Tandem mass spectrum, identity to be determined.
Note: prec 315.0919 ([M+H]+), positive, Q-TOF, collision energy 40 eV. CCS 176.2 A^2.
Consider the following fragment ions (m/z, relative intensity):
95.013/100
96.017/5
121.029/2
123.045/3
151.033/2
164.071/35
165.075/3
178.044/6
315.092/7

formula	C15H14N4O2S
smiles	O=C(c1ccoc1)N1CCN(c2nc3cccnc3s2)CC1
